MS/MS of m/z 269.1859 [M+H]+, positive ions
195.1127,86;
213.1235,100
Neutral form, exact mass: 268.1787
Elemental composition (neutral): C14H24N2O3
Substructures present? lactam, carbamate, piperidine
Structure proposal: CC(C)(C)OC(=O)N1CCC2(CCCNC2=O)CC1
Instrument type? Orbitrap ID-X
Which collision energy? NCE 15%
